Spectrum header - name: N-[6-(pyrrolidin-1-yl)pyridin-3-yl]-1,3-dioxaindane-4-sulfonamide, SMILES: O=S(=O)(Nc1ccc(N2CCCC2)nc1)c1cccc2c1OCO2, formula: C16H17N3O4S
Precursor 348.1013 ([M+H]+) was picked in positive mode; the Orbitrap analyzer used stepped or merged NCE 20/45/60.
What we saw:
163.110/100.0 C9H13N3+
136.099/69.8 C8H12N2+
348.101/67.4 C16H18N3O4S+
135.092/9.8 C8H11N2+
162.103/9.8 C9H12N3+
134.071/8.1 C7H8N3+
108.068/6.7 C6H8N2+
107.060/4.2 C6H7N2+
135.079/2.2 C7H9N3+
